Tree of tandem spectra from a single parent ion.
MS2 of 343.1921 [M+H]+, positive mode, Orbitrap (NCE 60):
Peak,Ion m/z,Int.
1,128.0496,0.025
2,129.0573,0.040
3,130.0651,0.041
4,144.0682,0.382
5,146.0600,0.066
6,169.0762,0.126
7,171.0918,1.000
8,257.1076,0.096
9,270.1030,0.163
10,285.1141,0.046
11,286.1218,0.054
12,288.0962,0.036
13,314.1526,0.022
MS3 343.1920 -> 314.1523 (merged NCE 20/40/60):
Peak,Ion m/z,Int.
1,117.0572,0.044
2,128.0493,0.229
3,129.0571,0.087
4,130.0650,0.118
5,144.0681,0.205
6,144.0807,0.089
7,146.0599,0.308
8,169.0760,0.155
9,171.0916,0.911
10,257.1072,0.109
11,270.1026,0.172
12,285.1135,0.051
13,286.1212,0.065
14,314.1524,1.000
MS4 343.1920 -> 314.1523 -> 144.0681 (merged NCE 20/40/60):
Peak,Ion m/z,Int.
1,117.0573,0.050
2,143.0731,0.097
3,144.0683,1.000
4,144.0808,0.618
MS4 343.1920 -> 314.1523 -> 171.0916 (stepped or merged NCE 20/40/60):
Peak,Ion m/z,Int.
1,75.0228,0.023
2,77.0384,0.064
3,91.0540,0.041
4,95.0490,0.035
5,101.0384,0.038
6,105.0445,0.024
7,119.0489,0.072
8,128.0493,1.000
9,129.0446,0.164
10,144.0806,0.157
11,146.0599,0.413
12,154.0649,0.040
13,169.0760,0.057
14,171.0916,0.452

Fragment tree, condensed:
C22H23N4+ -(C2H5)-> C20H18N4+ -(C11H10N2)-> C9H8N2+
C22H23N4+ -(C2H5)-> C20H18N4+ -(C9H7N2)-> C11H11N2+
1. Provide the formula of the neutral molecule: C22H22N4
2. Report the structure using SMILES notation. CCn1c(=NN=c2ccc3ccccc3n2CC)ccc2ccccc21
